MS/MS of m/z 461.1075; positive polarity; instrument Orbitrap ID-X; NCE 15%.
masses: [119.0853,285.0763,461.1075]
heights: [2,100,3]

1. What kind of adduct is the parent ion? [M+H]+
2. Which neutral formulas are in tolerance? C14H21F5O11 (-0.4 ppm), C22H20O11 (-0.7 ppm), C20H21F4N2O2PS (+1.0 ppm), C14H26FN4O6PS2 (-2.9 ppm); 195 CHNOPSFCl formulas within 5 ppm
3. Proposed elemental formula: C22H20O11
4. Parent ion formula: C22H21O11+
5. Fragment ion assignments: 285.0763 C16H13O5+
6. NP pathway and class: Shikimates and Phenylpropanoids / Flavonoids / Flavones
7. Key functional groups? carboxylic acid, phenol, alcohol, methoxy, glycoside, benzene ring
8. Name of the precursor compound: oroxylin A glucuronide
9. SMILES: COc1c(OC2OC(C(=O)O)C(O)C(O)C2O)cc2oc(-c3ccccc3)cc(=O)c2c1O
